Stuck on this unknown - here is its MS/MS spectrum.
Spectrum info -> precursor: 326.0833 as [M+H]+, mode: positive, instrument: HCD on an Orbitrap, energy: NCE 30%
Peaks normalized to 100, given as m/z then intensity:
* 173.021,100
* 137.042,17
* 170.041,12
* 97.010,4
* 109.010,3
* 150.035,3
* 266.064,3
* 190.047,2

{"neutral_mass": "325.0748", "precursor_ion": "C16H15F3NOS+", "fragments": "173.021 C8H4F3O+; 170.041 C8H6F2NO+; 137.042 C8H9S+", "formula": "C16H14F3NOS", "rdbe": "9", "smiles": "O=C(NCC1(c2cccs2)CC1)c1ccccc1C(F)(F)F"}
